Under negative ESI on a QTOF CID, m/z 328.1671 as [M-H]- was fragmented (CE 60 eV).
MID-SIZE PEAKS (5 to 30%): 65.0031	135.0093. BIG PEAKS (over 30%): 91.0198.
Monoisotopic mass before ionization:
329.1739
Which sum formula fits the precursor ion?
C18H22N3O3-
Fragment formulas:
135.0093 C7H3O3-, 91.0198 C6H3O-, 65.0031 C4HO-
Q: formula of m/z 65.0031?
C4HO-
What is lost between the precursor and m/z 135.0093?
C11H19N3
What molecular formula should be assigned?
C18H23N3O3
What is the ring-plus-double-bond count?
9
Groups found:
amide, phenol, benzene ring, piperidine, pyrazole
What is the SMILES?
Cc1cc(C)n(CC2CCN(C(=O)c3c(O)cccc3O)CC2)n1
